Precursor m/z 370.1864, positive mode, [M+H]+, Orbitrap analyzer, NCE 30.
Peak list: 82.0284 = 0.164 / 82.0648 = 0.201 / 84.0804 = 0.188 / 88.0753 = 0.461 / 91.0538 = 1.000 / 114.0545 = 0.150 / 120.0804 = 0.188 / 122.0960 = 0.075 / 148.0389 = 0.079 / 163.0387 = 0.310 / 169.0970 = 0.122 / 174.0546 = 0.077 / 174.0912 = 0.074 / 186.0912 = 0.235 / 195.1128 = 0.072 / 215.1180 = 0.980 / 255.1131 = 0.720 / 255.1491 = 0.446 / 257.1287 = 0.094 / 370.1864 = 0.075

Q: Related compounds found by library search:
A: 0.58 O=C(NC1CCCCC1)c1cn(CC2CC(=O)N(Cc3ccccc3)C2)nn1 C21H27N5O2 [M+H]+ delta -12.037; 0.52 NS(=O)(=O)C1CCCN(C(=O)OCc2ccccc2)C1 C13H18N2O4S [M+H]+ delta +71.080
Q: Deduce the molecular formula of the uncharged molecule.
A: C19H23N5O3
Q: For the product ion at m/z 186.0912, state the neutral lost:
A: C7H12N4O2
Q: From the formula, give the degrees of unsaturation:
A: 11
Q: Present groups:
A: amide, lactam, benzene ring, morpholine
Q: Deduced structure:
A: O=C1CC(Cn2cc(C(=O)N3CCOCC3)nn2)CN1Cc1ccccc1
